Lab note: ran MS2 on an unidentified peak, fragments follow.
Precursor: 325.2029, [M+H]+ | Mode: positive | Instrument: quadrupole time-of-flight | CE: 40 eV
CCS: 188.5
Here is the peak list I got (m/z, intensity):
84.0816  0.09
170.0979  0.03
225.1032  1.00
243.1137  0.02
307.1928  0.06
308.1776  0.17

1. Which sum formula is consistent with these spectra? C19H24N4O
2. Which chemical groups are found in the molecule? amide; primary amine; benzene ring; pyrrolidine; pyrazole
3. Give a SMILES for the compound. Cc1ccccc1-n1nc(C(=O)N2CCCC2CN)c2c1CCC2
